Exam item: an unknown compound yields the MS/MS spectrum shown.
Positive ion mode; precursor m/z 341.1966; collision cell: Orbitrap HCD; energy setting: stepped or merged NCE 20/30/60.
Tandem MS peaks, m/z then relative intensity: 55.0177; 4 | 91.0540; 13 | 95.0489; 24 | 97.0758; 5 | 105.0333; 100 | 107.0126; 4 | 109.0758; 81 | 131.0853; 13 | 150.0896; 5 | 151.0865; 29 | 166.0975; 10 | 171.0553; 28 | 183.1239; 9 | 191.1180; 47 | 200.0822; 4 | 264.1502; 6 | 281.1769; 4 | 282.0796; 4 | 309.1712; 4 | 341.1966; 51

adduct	[M+H]+
precursor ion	C19H25N4O2+
diagnostic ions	105.0333 = benzoyl
formula	C19H24N4O2
smiles	Cc1c(CCC(=O)N2CCN(C(=O)c3ccccc3)CC2)cnn1C
